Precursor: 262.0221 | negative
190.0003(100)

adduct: [M-H]-
candidate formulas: C9H5N5O5 (+1.2 ppm), C6H14FNO5S2 (-1.4 ppm), C9H13NO4S2 (+3.0 ppm), C12H10ClN3S (+3.7 ppm), C5H9F3N3O4P (+4.2 ppm); 17 CHNOPSFCl formulas within 5 ppm
formula: C9H13NO4S2
fragments: 190.0003 C6H8NO2S2-
smiles: Cc1ccc(S(=O)(=O)N(C)CCC(=O)O)s1
instrument: Orbitrap ID-X
collision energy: NCE 20
